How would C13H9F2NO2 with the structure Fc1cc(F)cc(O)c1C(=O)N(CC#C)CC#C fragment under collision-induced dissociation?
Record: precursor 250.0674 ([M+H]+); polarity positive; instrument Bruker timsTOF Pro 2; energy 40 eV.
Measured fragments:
101.0203 | 31 "C5H3F2+"
114.0281 | 16 "C6H4F2+"
127.0366 | 8
136.0214 | 8
140.0313 | 25 "C7H4F2N+"
141.0164 | 9 "C7H3F2O+"
142.0230 | 10 "C7H4F2O+"
156.0262 | 32 "C7H4F2NO+"
157.0103 | 100 "C7H3F2O2+"
168.0267 | 19 "C8H4F2NO+"
182.0421 | 24 "C9H6F2NO+"
192.0116 | 11
